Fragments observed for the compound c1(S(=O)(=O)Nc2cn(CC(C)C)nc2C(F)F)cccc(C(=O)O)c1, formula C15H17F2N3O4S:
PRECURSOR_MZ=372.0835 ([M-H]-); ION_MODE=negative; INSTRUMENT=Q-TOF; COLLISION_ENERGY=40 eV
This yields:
+++ 30-100%: m/z 168.0947	188.1002
++ 5-30%: m/z 141.0018	164.0835	212.0502	224.1215
+ 0-5%: m/z 105.0333	120.0200	121.0296	139.9932	148.0884	167.0504	252.0620
